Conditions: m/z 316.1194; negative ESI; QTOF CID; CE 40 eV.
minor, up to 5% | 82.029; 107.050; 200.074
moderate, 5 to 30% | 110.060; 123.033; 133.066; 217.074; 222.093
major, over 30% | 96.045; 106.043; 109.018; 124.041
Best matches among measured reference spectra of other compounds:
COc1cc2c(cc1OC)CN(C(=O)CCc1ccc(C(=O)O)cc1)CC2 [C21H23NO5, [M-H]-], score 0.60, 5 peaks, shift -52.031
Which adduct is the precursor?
[M-H]-
Formula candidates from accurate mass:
C13H15F4N5 (+1.0 ppm), C17H19NO5 (+1.1 ppm), C10H24NO8P (+8.6 ppm), C21H19NS (+9.0 ppm), C13H20F5NS (+9.5 ppm); 45 CHNOPSFCl formulas within 10 ppm
Determine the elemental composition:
C17H19NO5
Structure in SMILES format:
O(C)c1ccccc1CC(C)N(C)C(=O)c1cc(C(=O)O)co1
